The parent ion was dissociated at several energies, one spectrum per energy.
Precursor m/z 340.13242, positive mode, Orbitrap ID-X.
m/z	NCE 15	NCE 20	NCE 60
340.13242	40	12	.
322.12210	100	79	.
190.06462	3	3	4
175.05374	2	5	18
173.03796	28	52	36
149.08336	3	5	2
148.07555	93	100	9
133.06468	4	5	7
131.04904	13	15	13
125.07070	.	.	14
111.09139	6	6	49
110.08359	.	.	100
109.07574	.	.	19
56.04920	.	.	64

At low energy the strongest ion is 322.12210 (C15H20N3O3S+), but at high energy 110.08359 (C6H10N2+) outgrows it.
ADDUCT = [M+H]+
FRAGMENTS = 322.12210 C15H20N3O3S+; 175.05374 C6H11N2O2S+; 173.03796 C6H9N2O2S+; 148.07555 C9H10NO+; 131.04904 C9H7O+; 111.09139 C6H11N2+; 110.08359 C6H10N2+; 109.07574 C6H9N2+
FORMULA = C15H21N3O4S
SMILES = Cc1nn(C)c(C)c1S(=O)(=O)NCC1(O)CCCc2occc21
